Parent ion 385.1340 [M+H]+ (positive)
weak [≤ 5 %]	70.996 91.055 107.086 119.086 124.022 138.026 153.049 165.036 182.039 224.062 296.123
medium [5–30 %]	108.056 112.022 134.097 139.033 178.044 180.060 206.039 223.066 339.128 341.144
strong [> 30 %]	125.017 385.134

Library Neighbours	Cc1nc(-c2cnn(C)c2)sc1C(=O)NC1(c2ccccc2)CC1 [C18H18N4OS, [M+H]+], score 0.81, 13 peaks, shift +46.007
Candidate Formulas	C10H21ClN8O6 (-1.4 ppm), C11H24F3N2O7P (-1.6 ppm), C19H20N4O3S (+2.9 ppm), C12H21FN4O9 (-6.6 ppm), C10H22Cl2N10O2 (-9.6 ppm); 133 CHNOPSFCl formulas within 10 ppm
Formula	C19H20N4O3S
Rdbe	12
Smiles	Cc1cc(C)cc(C(NC(=O)c2sc(-c3cnn(C)c3)nc2C)C(=O)O)c1
Name	2-(3,5-dimethylphenyl)-2-{[4-methyl-2-(1-methyl-1H-pyrazol-4-yl)-1,3-thiazol-5-yl]formamido}acetic acid
Instrument	Bruker timsTOF Pro 2
Collision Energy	stepped 20/40/60 eV
Ccs	203.8
